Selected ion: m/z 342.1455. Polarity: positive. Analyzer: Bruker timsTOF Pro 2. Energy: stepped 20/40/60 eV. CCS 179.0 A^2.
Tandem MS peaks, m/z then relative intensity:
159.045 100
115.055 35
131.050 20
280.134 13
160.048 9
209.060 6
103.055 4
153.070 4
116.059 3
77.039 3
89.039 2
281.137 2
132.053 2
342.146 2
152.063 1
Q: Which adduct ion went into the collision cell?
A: [M+H]+
Q: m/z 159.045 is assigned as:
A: C10H7O2+
Q: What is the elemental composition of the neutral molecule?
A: C18H19N3O4
Q: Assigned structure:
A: COC1CC(c2nc(C)no2)N(C(=O)C2=Cc3ccccc3OC2)C1
